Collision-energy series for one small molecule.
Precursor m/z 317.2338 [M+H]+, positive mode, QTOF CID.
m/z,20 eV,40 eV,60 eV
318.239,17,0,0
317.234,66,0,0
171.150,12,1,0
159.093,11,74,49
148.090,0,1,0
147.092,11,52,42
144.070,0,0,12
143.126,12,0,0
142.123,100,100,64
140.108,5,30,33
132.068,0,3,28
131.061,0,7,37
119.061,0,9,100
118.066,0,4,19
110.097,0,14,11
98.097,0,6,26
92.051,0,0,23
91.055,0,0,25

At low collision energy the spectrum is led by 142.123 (C8H16NO+); at high energy, 119.061 (C7H7N2+) takes over.
1. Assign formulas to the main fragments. 171.150 C9H19N2O+, 159.093 C10H11N2+, 147.092 C9H11N2+, 144.070 C9H8N2+, 142.123 C8H16NO+, 140.108 C8H14NO+, 132.068 C8H8N2+, 131.061 C8H7N2+
2. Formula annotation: C18H28N4O
3. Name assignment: 2-[4-({[(1-ethyl-1H-1,3-benzodiazol-2-yl)methyl]amino}methyl)piperidin-1-yl]ethan-1-ol
4. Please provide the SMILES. CCn1c(CNCC2CCN(CCO)CC2)nc2ccccc21
